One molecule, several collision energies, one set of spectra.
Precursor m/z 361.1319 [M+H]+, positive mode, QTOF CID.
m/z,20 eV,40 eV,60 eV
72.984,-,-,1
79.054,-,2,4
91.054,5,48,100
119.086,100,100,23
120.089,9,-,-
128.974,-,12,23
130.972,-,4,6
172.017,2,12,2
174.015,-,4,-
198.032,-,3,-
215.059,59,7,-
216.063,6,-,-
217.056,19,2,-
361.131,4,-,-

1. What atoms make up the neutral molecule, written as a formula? C19H21ClN2O3
2. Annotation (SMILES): c1cc(C(=O)N2CCN(C(=O)C(C)(C)c3ccccc3)CC2)oc1Cl
